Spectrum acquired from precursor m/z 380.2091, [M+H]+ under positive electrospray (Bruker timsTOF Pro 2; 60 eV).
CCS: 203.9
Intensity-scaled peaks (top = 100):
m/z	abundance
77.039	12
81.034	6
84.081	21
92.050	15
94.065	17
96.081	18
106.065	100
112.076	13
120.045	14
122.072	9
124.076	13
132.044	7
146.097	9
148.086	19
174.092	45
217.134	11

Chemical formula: C21H25N5O2
Structural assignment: Cc1c(-c2cc(CN3CCCC(C(=O)Nc4ccccc4)C3)on2)cnn1C
